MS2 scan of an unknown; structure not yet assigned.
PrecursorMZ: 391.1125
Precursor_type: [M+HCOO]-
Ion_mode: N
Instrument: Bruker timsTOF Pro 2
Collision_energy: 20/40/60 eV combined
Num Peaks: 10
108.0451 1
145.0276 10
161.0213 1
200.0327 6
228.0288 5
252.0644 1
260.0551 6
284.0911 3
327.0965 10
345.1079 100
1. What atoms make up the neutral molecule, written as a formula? C15H17F3N2O4
2. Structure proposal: c1(OC)cc(C(F)(F)F)ccc1C(=O)N1CC(O)C(CC(N)=O)C1
